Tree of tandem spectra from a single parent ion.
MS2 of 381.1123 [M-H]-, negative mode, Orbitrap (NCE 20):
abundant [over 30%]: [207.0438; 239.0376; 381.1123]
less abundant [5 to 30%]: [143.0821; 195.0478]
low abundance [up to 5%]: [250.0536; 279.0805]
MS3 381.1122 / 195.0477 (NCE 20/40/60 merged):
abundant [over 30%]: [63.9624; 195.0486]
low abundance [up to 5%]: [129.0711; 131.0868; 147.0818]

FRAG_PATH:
C17H21N2O6S-, minus C7H10N2O4 gives C10H11O2S-
{"formula": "C17H22N2O6S", "smiles": "COCCN1CN(S(=O)(=O)c2cc(C(=O)O)cc3c2CCCC3)CC1=O"}
